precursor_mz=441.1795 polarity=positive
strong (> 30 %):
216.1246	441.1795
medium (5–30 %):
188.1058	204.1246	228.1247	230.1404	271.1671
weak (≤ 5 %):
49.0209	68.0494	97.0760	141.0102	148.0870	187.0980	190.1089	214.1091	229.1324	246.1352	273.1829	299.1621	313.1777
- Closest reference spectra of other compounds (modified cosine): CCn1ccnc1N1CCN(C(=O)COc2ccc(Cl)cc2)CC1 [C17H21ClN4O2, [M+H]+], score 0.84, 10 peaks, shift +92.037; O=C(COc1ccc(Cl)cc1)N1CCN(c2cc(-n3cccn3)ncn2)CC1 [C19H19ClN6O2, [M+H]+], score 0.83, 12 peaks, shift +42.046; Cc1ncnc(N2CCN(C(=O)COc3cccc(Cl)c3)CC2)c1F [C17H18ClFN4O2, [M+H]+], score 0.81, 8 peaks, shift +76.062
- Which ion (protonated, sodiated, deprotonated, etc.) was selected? [M+H]+
- Candidate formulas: C22H33ClN2OS2 (-0.1 ppm), C22H25ClN6O2 (-1.2 ppm), C25H26F2N2OS (-2.7 ppm), C30H26ClF (+3.4 ppm), C15H24N10O4S (+4.4 ppm); 106 CHNOPSFCl formulas within 5 ppm
- Give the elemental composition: C22H25ClN6O2
- Formula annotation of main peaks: 271.1671 C14H19N6+; 230.1404 C12H16N5+; 216.1246 C11H14N5+
- Putative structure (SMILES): Cc1cc(C)n(-c2cc(N3CCN(C(=O)COc4ccc(Cl)cc4)CC3)nc(C)n2)n1
- MS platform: Orbitrap ID-X
- Collision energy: NCE 20/45/60 merged
